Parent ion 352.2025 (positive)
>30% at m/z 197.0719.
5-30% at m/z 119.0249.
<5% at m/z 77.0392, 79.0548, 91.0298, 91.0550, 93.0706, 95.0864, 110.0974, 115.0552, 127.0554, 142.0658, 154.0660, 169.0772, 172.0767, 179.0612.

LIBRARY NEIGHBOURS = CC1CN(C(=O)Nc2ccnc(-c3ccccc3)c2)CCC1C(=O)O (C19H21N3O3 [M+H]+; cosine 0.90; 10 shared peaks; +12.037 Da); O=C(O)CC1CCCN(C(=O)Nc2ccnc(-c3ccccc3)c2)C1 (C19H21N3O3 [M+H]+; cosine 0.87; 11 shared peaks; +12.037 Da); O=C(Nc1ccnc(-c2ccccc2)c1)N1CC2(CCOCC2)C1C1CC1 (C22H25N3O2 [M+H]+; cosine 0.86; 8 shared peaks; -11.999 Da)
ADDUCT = [M+H]+
FORMULA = C21H25N3O2
PRECURSOR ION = C21H26N3O2+
FRAGMENTS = 197.0719 C12H9N2O+; 119.0249 C6H3N2O+
SMILES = O=C(Nc1ccnc(-c2ccccc2)c1)N1CCCC2(CCOCC2)C1
INSTRUMENT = Bruker timsTOF Pro 2
COLLISION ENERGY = 60 eV
CCS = 191.9
